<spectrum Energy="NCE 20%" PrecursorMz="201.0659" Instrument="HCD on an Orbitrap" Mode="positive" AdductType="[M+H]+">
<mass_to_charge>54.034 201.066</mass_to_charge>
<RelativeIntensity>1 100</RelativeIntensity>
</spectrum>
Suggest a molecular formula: C11H8N2O2
Which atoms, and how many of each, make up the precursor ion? C11H9N2O2+
Structure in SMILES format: O=C(O)c1cnnc(-c2ccccc2)c1
Best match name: 6-phenylpyridazine-4-carboxylic acid
